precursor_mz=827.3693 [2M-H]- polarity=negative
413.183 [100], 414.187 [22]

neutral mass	414.1903
formula	C21H26N4O5
fragments	413.183 C21H25N4O5-
instrument	Bruker timsTOF Pro 2
collision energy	20 eV
ccs	276.9
